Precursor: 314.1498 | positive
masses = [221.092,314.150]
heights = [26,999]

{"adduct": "[M+H]+", "candidate_formulas": "C17H19N3O3 (-0.4 ppm), C11H20N7O2P (+2.9 ppm), C11H25Cl2N5O (-3.5 ppm), C14H20FN3O4 (-4.0 ppm); 17 CHNOPSFCl formulas within 5 ppm", "formula": "C17H19N3O3", "smiles": "CC(=O)c1c(N2CCOCC2)nc(=O)n(-c2ccccc2)c1C", "instrument": "Orbitrap ID-X", "collision_energy": "NCE 20%"}
